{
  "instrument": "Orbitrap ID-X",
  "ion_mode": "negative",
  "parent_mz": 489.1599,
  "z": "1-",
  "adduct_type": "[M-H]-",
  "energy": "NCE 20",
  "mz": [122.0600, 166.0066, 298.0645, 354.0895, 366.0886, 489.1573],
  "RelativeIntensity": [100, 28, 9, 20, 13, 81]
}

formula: C26H26N4O4S
fragments: 298.0645 C15H12N3O2S-
rdbe: 16
class: Organoheterocyclic compounds > Thienopyrimidines
groups: amide; methoxy; benzene ring; piperidine; thiophene; pyrimidine
smiles: COc1cccc(NC(=O)C2CCCN(c3nc4ccsc4c(=O)n3-c3cccc(OC)c3)C2)c1
name: N-(3-METHOXYPHENYL)-1-[3-(3-METHOXYPHENYL)-4-OXO-3H,4H-THIENO[3,2-D]PYRIMIDIN-2-YL]PIPERIDINE-3-CARBOXAMIDE
